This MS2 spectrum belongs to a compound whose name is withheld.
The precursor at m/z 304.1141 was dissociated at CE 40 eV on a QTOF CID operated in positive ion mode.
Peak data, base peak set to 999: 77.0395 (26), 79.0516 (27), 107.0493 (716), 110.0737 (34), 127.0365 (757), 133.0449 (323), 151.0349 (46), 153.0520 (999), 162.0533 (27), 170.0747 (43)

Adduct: [M+H-H2O]+
Neutral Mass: 321.1176
Fragments: 153.0520 C9H7F2+; 151.0349 C9H5F2+; 133.0449 C9H6F+; 127.0365 C7H5F2+; 107.0493 C7H7O+
Formula: C17H17F2NO3
Rdbe: 9
Smiles: O=C(Cc1cccc(O)c1)NCC(O)Cc1ccc(F)cc1F
